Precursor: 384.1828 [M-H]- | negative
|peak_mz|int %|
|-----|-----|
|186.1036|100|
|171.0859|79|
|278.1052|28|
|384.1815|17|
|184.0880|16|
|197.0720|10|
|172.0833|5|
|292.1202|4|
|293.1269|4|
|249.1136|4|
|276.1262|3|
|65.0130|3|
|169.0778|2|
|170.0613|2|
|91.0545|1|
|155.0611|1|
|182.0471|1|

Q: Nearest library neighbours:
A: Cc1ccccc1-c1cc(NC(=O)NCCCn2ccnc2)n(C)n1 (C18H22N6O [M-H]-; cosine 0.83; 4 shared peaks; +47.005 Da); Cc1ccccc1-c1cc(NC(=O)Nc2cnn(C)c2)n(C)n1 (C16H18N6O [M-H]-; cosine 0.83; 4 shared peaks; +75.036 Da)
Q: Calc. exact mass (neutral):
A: 385.1903
Q: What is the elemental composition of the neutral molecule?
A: C23H23N5O
Q: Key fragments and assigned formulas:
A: 293.1269 C16H15N5O-; 292.1202 C16H14N5O-; 278.1052 C15H12N5O-; 197.0720 C12H9N2O-; 186.1036 C11H12N3-; 184.0880 C11H10N3-
Q: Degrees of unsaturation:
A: 15
Q: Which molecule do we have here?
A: 1-benzyl-5-methyl-N-[1-methyl-3-(2-methylphenyl)-1H-pyrazol-5-yl]-1H-pyrazole-4-carboxamide
Q: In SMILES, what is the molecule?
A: Cc1ccccc1-c1cc(NC(=O)c2cnn(Cc3ccccc3)c2C)n(C)n1
Q: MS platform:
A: Bruker timsTOF Pro 2
Q: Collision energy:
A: 40 eV
Q: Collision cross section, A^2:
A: 208.8
